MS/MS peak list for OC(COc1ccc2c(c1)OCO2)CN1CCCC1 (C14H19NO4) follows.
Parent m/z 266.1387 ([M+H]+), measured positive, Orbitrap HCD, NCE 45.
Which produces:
* 70.0648,27 C4H8N+
* 84.0804,100 C5H10N+
* 96.0804,3 C6H10N+
* 98.0961,5 C6H12N+
* 110.0962,18 C7H12N+
* 112.1118,8 C7H14N+
* 119.0489,2 C8H7O+
* 128.1068,33 C7H14NO+
* 147.0439,5 C9H7O2+
* 151.0389,8 C8H7O3+
* 177.0547,4 C10H9O3+
* 266.1395,4 C14H20NO4+
